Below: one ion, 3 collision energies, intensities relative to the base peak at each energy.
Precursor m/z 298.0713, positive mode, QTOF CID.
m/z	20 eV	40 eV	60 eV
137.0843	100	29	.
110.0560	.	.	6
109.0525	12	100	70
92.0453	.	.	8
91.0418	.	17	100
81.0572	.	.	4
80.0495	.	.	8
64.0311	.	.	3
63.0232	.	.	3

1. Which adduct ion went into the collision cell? [M+H]+
2. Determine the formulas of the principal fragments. 109.0525 C6H7NO+; 91.0418 C6H5N+
3. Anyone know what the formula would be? C14H13F2NO2S
4. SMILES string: CCOc1cccc(CS(=O)c2cc(F)ccc2F)n1
